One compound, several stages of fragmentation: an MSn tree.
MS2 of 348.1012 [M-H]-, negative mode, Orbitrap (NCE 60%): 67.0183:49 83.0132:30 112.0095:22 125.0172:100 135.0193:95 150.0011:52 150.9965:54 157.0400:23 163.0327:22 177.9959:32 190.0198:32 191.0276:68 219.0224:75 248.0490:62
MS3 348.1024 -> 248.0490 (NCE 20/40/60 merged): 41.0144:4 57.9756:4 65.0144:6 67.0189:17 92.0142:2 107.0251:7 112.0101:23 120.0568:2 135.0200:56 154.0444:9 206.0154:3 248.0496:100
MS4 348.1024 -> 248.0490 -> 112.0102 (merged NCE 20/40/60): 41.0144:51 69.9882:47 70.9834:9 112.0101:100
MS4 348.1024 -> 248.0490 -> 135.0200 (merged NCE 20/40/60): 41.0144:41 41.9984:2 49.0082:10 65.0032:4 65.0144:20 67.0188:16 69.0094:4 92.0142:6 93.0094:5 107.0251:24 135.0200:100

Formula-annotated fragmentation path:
C16H18N3O4S- -(C5H8O2)-> C11H10N3O2S- -(C7H6NO2)-> C4H4N2S-
Determine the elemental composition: C16H19N3O4S
Structure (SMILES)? o1ccc(C(=O)Nc2nc3c(s2)CN(C(=O)OC(C)(C)C)CC3)c1
